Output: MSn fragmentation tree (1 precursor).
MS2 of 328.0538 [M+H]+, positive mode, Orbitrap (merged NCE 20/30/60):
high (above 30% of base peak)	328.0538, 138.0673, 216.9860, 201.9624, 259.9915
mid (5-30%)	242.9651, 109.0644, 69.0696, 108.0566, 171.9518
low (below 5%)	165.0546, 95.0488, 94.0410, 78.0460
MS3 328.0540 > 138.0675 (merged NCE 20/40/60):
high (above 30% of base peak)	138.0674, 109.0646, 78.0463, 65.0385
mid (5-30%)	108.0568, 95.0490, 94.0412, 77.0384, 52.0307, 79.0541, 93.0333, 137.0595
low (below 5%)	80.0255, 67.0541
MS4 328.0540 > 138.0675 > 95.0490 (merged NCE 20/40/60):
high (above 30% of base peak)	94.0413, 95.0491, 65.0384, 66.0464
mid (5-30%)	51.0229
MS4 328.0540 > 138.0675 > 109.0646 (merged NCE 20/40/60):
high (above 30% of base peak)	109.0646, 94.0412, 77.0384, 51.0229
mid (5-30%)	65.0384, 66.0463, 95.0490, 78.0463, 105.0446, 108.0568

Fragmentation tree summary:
C14H19BrNO3+ -(C6H9BrNO)-> C8H10O2+ -(C2H3O)-> C6H7O+
C14H19BrNO3+ -(C6H9BrNO)-> C8H10O2+ -(CHO)-> C7H9O+
FORMULA	C14H18BrNO3
SMILES	COc1cc(C(=O)NC2CCCC2)cc(OC)c1Br
